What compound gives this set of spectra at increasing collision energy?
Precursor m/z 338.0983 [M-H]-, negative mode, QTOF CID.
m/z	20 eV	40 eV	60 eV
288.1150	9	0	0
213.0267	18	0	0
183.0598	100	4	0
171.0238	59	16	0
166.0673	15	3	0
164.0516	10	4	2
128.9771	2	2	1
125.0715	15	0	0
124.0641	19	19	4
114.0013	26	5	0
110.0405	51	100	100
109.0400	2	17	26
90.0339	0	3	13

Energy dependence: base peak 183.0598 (C8H11N2OS-) at low CE -> 110.0405 (C6H5FN-) at high CE.
1. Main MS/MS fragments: 213.0267 C9H8FNO2S-; 183.0598 C8H11N2OS-; 166.0673 C9H9FNO-; 164.0516 C9H7FNO-; 125.0715 C6H9N2O-; 124.0641 C6H8N2O-; 114.0013 C4H4NOS-; 110.0405 C6H5FN-
2. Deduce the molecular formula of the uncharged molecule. C15H18FN3O3S
3. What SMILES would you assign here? CC(C)c1noc(CS(=O)C(C)C(=O)Nc2cccc(F)c2)n1
